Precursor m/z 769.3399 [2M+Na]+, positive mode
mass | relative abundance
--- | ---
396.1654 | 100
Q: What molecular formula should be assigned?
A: C18H23N5O4
Q: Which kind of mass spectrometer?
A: Bruker timsTOF Pro 2
Q: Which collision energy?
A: 20 eV
Q: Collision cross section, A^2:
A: 257.8
